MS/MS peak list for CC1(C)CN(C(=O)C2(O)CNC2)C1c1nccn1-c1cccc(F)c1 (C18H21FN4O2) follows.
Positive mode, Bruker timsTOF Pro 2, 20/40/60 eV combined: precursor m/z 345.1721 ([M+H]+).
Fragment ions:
strong (>30%): 217.114 [C13H14FN2+]
medium (5-30%): 109.046 [C7H6F+] 136.056 163.067 [C9H8FN2+] 257.124
weak (<5%): 84.045 [C4H6NO+] 135.049 175.067 [C10H8FN2+] 187.067 [C11H8FN2+] 189.083 190.080 [C10H9FN3+] 201.082 [C12H10FN2+] 202.087 229.113 [C14H14FN2+] 316.146 [C17H19FN3O2+] 345.173 [C18H22FN4O2+]
